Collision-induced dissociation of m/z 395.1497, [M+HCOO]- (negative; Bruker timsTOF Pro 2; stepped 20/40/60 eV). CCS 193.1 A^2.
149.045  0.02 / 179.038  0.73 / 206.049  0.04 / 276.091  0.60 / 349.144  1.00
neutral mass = 350.1510
candidate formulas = C8H25ClFN8O2P (+1.2 ppm), C17H23ClN4O2 (+1.6 ppm), C14H23FN2O7 (+7.3 ppm); 71 CHNOPSFCl formulas within 10 ppm
formula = C17H23ClN4O2
smiles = CNC(=O)CC1(O)CCCN(Cc2nc3ccc(Cl)cc3n2C)C1
